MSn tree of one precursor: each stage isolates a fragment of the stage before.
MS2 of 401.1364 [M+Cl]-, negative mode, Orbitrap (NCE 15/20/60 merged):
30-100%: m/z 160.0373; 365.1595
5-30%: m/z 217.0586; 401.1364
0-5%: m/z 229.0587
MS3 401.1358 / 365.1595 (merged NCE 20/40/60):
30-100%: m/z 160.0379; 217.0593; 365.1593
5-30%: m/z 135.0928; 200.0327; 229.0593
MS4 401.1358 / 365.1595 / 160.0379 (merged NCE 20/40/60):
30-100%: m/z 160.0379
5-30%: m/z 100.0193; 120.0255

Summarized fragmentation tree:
C18H21ClF3N4O-, minus ClH gives C18H20F3N4O-, minus C11H15N3O gives C7H5F3N-
1. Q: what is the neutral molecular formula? C18H21F3N4O
2. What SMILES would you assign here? C1(c2ccnn2C)CCCN(CC(=O)Nc2cccc(C(F)(F)F)c2)C1
